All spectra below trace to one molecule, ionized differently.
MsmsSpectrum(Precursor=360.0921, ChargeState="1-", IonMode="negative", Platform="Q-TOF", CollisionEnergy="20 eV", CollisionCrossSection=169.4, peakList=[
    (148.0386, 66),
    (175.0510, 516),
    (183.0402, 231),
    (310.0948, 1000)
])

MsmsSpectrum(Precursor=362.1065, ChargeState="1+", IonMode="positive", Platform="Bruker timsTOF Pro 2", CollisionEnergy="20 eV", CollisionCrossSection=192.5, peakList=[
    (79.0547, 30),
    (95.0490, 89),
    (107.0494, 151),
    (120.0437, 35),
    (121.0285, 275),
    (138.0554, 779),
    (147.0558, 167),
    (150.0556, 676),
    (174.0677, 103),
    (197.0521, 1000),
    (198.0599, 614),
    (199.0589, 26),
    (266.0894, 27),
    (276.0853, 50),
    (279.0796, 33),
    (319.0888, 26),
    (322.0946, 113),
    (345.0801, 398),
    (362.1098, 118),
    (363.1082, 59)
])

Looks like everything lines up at 361.0994 from 360.0921 as [M-H]-; 361.0992 from 362.1065 as [M+H]+ neutral.
FORMULA	C16H13F2N5O3
FRAGMENTS	from the [M+H]+ precursor, 345.0801 C16H11F2N4O3+, 322.0946 C16H12N5O3+, 138.0554 C7H8NO2+, 121.0285 C7H5O2+, 107.0494 C7H7O+
NAME	4-({1-[4-(difluoromethoxy)phenyl]-1H-1,2,3,4-tetrazol-5-yl}methoxy)benzamide
SMILES	NC(=O)c1ccc(OCc2nnnn2-c2ccc(OC(F)F)cc2)cc1
